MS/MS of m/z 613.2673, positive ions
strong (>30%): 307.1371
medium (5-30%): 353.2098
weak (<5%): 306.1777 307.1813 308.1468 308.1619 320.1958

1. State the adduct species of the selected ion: [2M+H]+
2. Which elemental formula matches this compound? C15H16F2N4O
3. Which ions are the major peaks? 307.1371 C15H17F2N4O+
4. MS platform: Bruker timsTOF Pro 2
5. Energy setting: 20 eV
6. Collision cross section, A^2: 237.3
